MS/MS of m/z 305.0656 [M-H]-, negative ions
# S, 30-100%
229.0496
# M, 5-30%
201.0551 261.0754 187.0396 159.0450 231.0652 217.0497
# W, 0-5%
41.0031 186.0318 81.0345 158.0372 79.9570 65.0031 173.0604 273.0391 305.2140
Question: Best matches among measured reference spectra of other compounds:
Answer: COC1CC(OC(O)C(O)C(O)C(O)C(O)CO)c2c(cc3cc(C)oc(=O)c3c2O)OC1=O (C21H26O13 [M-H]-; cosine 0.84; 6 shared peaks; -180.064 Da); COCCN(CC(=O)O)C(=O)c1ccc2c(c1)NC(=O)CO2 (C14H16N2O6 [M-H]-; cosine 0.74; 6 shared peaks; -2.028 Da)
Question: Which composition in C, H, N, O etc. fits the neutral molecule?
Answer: C15H14O7
Question: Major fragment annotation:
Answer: 261.0754 C14H13O5-, 229.0496 C13H9O4-, 201.0551 C12H9O3-
Question: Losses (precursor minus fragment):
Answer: CO2 (carbon dioxide) to 261.0754
Question: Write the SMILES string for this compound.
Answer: COC(C=Cc1c(O)cc2cc(C)oc(=O)c2c1O)C(=O)O
Question: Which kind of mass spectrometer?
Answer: Orbitrap ID-X, MSn scans merged into one pseudo-MS2
Question: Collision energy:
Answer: stepped or merged NCE 20/30/40/60
